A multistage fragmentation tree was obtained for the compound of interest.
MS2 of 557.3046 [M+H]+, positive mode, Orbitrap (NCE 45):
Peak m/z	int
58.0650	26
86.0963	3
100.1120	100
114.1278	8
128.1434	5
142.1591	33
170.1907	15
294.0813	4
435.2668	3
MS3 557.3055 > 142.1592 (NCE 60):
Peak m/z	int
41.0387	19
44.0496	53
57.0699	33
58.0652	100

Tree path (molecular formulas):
C31H45N2O5S+ -(C22H25NO5S)-> C9H20N+
formula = C31H44N2O5S
name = Dronedarone
smiles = CS(=O)(=O)Nc1ccc2oc(CCCC)c(C(=O)c3ccc(OCCCN(CCCC)CCCC)cc3)c2c1
